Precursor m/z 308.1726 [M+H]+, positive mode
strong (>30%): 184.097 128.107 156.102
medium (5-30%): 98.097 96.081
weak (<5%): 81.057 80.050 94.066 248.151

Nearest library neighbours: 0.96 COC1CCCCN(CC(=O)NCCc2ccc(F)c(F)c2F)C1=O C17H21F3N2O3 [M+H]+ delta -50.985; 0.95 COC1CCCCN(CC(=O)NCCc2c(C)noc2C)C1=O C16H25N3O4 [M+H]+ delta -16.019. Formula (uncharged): C14H21N5O3. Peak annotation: 184.097 C9H14NO3+, 156.102 C8H14NO2+, 128.107 C7H14NO+, 98.097 C6H12N+, 96.081 C6H10N+. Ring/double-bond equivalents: 7. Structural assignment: COC1CCCCN(CC(=O)N2CCn3ncnc3C2)C1=O. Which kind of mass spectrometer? Bruker timsTOF Pro 2. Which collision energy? 20/40/60 eV combined. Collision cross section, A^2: 237.3.
